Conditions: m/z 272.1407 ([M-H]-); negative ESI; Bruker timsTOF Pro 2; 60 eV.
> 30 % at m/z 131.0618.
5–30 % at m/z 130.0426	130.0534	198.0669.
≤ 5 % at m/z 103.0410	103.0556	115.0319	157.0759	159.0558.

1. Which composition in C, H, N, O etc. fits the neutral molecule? C15H19N3O2
2. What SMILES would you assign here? Cc1cccc2c(C(=O)N3CCCOC(C)C3)n[nH]c12
